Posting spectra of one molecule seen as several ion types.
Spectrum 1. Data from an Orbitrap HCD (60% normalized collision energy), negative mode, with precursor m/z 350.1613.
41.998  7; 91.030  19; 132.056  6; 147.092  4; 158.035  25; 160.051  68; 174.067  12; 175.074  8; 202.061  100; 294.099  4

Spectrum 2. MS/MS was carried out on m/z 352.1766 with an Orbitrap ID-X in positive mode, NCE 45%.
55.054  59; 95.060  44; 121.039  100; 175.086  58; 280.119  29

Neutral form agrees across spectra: 351.1686 from 350.1613 as [M-H]-; 351.1693 from 352.1766 as [M+H]+.
1. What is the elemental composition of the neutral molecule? C19H21N5O2
2. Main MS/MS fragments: from the [M+H]+ precursor, 280.119 C15H14N5O+; 175.086 C10H11N2O+; 121.039 C6H5N2O+; 95.060 C5H7N2+; 55.054 C4H7+
3. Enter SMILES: Cc1ccc(-c2[nH]nc(NC(=O)c3ccc(NCC4CC4)nc3)c2C)o1
